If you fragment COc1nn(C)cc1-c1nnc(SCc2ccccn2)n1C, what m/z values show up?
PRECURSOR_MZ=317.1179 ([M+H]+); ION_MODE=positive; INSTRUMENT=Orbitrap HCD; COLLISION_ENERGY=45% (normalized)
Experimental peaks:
#m/z intensidade atribuição
93.0572 6 C6H7N+
110.0600 4
124.0215 46 C6H6NS+
152.0818 3
179.0803 18 C7H9N5O+
194.1037 100 C8H12N5O+
196.0654 8 C7H10N5S+
207.0576 4
224.0604 8 C8H10N5OS+
225.0682 22 C8H11N5OS+
284.1385 3
317.1181 2 C14H17N6OS+
